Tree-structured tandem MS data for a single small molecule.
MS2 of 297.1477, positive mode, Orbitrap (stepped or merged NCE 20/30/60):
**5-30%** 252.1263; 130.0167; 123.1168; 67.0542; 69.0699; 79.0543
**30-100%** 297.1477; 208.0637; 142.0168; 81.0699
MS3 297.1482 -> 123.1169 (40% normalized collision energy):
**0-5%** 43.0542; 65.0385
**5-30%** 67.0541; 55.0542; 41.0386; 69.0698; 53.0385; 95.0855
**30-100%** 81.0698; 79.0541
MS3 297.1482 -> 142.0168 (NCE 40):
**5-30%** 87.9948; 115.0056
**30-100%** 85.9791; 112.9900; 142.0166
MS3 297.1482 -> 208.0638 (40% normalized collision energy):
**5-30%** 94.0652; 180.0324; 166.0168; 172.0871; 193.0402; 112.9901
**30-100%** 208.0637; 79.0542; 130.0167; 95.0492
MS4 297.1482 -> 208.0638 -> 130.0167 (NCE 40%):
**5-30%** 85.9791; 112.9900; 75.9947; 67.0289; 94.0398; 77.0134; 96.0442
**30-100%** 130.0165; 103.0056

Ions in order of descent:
C14H22ClN4O+ -(C5H7ClN4O)-> C9H15+
C14H22ClN4O+ -(C9H17NO)-> C5H5ClN3+
C14H22ClN4O+ -(C4H11NO)-> C10H11ClN3+ -(C6H6)-> C4H5ClN3+
Adduct	[M+H]+
Formula	C14H21ClN4O
Smiles	CC(C)(CC1CCCN(c2ncncc2Cl)C1)C(N)=O
